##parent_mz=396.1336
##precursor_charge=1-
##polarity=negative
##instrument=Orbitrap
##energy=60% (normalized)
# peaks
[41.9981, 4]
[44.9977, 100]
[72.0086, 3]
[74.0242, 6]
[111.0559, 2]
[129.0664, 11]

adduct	[M+HCOO]-
formula	C17H22ClN3O3
fragments	129.0664 C5H9N2O2-; 74.0242 C2H4NO2-; 41.9981 CNO-
smiles	NC(=O)C1CN(C(=O)NCC2(c3ccc(Cl)cc3)CCC2)CCO1
